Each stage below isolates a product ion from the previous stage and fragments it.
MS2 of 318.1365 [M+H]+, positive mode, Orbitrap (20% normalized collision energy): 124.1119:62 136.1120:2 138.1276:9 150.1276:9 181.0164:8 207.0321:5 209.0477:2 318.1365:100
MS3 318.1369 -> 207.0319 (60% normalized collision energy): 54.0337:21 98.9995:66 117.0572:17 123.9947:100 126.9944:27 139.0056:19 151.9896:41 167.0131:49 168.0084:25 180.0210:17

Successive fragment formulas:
C17H21ClN3O+ -(C7H13N)-> C10H8ClN2O+
{"formula": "C17H20ClN3O", "smiles": "Clc1ccc2oc(N3CC(N4CC5CCCC5C4)C3)nc2c1"}
